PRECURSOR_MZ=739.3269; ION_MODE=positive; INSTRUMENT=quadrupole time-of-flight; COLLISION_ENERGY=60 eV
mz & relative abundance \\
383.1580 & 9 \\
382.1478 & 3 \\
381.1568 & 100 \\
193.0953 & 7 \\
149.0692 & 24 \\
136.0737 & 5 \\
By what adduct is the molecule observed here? [2M+Na]+
Elemental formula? C15H26N4O4S
Give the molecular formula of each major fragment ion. 381.1568 C15H26N4NaO4S+; 149.0692 C6H10N2NaO+; 136.0737 C6H11NNaO+
Structural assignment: CCn1nc(C)c(S(=O)(=O)N2CCCC2(COC)C(=O)NC)c1C
Molecule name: 1-[(1-ethyl-3,5-dimethyl-1H-pyrazol-4-yl)sulfonyl]-2-(methoxymethyl)-N-methylpyrrolidine-2-carboxamide
